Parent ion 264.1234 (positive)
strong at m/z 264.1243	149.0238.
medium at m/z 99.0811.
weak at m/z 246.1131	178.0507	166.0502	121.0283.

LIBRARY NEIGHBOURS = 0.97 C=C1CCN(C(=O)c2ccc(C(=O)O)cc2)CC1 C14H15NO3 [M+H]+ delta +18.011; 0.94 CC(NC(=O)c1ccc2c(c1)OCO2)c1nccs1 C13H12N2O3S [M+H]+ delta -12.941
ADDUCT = [M+H]+
FORMULA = C14H17NO4
RDBE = 7
SMILES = CC1(CNC(=O)c2ccc(C(=O)O)cc2)CCOC1
NAME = 4-{[(3-methyloxolan-3-yl)methyl]carbamoyl}benzoic acid
INSTRUMENT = Bruker timsTOF Pro 2
COLLISION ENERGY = 20 eV
CCS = 161.3
